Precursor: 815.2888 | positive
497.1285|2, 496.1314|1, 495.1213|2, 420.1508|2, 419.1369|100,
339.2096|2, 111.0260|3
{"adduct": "[2M+Na]+", "formula": "C22H21FN2O4", "instrument": "Bruker timsTOF Pro 2", "collision_energy": "60 eV", "ccs": "276.6"}
